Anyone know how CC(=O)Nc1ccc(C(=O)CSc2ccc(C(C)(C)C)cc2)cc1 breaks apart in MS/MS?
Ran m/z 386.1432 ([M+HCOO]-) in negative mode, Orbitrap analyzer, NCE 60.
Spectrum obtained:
   mass/charge  rel. int. [%]            ion
       44.9977              6
       92.0500              3         C6H6N-
      132.0448              6        C8H6NO-
      133.0526             11        C8H7NO-
      134.0605              4        C8H8NO-
      147.0683            100        C9H9NO-
      149.0473             14       C8H7NO2-
      160.0397             50       C9H6NO2-
      165.0736             32       C10H13S-
      175.0630             89      C10H9NO2-
      298.1262              4     C18H20NOS-
      340.1370             20    C20H22NO2S-
